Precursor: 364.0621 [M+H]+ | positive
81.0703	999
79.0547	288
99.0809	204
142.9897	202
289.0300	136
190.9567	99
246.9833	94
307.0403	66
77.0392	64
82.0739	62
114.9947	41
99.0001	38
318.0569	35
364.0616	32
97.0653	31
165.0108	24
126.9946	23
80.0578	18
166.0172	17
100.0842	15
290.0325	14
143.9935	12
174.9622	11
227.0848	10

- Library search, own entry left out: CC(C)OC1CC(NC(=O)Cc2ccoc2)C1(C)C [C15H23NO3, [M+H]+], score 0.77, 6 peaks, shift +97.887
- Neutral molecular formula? C14H18ClNO6S
- MS2 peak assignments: 289.0300 C12H14ClO4S+; 190.9567 C6H4ClO3S+; 99.0809 C6H11O+; 81.0703 C6H9+; 79.0547 C6H7+
- Losses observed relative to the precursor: C2H5NO2 (glycine) to 289.0300
- Present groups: carboxylic acid, sulfonamide, benzene ring, aryl chloride
- Can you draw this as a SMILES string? O=C(O)CNS(=O)(=O)c1cc(Cl)ccc1OCC1CCCCO1
- Instrument: Bruker timsTOF Pro 2
- Collision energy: 20/40/60 eV combined
- CCS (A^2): 176.9
